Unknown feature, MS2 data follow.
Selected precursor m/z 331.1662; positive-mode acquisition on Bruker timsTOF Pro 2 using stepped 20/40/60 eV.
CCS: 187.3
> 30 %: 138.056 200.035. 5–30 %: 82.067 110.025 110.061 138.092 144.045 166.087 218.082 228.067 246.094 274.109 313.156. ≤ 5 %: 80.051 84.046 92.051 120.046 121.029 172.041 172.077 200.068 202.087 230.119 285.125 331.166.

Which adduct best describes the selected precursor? [M+H]+. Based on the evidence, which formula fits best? C18H22N2O4. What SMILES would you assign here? CCOC(=O)c1cccc(NC(=O)C2(C(=O)NC3CC3)CCC2)c1.
